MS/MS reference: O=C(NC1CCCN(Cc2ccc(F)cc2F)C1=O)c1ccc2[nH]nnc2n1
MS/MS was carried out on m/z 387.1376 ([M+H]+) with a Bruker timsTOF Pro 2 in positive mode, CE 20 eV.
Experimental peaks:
119.024 3
127.036 17
196.094 27
225.097 15
241.116 100
251.099 4
331.135 4
341.123 4
359.132 16
369.129 6
387.138 69
